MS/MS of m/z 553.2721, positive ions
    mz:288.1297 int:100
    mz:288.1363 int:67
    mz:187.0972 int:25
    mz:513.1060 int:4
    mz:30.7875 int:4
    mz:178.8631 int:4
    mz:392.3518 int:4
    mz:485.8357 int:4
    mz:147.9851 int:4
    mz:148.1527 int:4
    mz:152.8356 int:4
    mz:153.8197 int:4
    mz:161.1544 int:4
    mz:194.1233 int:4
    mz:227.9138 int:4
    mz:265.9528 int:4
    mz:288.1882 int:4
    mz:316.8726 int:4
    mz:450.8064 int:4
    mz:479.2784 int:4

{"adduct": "[2M+Na]+", "formula": "C13H19N3O3", "instrument": "Bruker timsTOF Pro 2", "collision_energy": "60 eV", "ccs": "218.8"}
